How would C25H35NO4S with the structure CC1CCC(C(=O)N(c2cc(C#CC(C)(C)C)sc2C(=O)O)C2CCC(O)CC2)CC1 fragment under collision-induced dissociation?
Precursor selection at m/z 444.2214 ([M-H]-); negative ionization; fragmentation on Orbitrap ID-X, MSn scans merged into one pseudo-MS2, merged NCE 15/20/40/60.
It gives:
+++ > 30 %: [204.0845 [C12H14NS-]; 276.1414 [C16H22NOS-]; 400.2298 [C24H34NO2S-]]
++ 5–30 %: [120.9990; 147.0146; 178.0692 [C10H12NS-]; 188.0536 [C11H10NS-]; 189.0614 [C11H11NS-]; 258.1311 [C16H20NS-]]
+ ≤ 5 %: [163.0459; 163.0586 [C10H11S-]; 177.0615 [C10H11NS-]; 302.1573 [C18H24NOS-]]
